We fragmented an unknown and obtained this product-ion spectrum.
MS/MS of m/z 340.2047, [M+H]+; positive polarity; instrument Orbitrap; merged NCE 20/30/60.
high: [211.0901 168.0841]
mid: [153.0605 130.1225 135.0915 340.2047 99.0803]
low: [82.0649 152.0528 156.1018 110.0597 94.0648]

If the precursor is [M+H]+, then M = 340.2047 - 1.0073 = 339.1974 Da.
13 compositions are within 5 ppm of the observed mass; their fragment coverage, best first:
C17H29N3O2S -1.8 ppm, 100%
C10H26FN9OS +2.7 ppm, 52%
C12H30ClN7S +0.7 ppm, 43%
C17H29N3O2S is favoured by the fragmentation data (-1.8 ppm; RDBE 5).
Reading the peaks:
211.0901 C10H15N2OS+, loss of C7H15NO
168.0841 C9H14NS+, loss of C8H16N2O2
153.0605 C8H11NS+, loss of C9H19N2O2
152.0528 C8H10NS+, loss of C9H20N2O2
135.0915 C8H11N2+, loss of C9H19NO2S
130.1225 C7H16NO+, loss of C10H14N2OS
99.0803 C6H11O+, loss of C11H19N3OS
82.0649 C5H8N+, loss of C12H22N2O2S
Bond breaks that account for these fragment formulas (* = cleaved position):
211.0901 *C(=O)NC(C)c1nc(C(C)(C)C)cs1
168.0841 *C(C)c1nc(C(C)(C)C)cs1
130.1225 *N(C)CC1CCOCC1
99.0803 *CC1CCOCC1
This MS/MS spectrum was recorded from CC(NC(=O)N(C)CC1CCOCC1)c1nc(C(C)(C)C)cs1, which has the formula C17H29N3O2S.
